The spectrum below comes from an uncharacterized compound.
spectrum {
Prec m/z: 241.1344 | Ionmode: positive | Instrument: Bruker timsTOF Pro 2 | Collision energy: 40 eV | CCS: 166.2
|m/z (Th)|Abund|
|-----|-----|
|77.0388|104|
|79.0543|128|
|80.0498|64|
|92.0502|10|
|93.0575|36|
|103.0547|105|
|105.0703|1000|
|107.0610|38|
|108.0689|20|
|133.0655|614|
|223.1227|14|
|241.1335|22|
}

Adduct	[M+H]+
Formula	C15H16N2O
Smiles	C(NC(=O)c1cc(C)cc(C)c1)c1ccncc1
